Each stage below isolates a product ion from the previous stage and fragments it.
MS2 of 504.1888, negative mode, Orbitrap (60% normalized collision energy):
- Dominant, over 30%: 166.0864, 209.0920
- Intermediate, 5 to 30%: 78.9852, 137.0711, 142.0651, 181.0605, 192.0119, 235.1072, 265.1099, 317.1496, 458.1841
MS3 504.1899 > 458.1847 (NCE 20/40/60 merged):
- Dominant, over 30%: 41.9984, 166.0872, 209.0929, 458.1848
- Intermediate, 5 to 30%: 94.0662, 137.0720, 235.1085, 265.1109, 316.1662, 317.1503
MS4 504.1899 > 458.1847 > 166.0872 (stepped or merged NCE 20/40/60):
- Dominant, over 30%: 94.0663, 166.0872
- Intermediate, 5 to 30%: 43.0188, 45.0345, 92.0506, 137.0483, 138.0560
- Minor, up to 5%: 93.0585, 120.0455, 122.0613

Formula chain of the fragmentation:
C25H31ClN3O6- -(CH2O2)-> C24H29ClN3O4- -(C15H17ClN2O2)-> C9H12NO2-
Question: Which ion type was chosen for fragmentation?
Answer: [M+HCOO]-
Question: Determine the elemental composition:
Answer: C24H30ClN3O4
Question: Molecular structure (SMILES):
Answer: CCOC(=O)c1c(C)[nH]c(C(=O)N2CCC(CC(=O)NCc3ccccc3Cl)CC2)c1C
